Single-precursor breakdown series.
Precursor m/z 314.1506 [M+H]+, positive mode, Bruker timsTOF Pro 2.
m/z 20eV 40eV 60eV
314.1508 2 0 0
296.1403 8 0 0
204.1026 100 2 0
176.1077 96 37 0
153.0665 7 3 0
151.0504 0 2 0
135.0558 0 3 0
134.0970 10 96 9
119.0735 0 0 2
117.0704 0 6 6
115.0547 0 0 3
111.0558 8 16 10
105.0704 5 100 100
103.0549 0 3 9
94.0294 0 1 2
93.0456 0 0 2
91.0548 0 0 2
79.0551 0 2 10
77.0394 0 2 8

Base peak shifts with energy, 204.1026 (C12H14NO2+) first, then 105.0704 (C8H9+) at the top of the ramp.
- Peak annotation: 204.1026 C12H14NO2+, 176.1077 C11H14NO+, 134.0970 C9H12N+, 111.0558 C5H7N2O+, 105.0704 C8H9+
- Assigned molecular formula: C17H19N3O3
- Output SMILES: CC(=O)N(CCc1ccccc1)CC(=O)Nc1ncccc1O
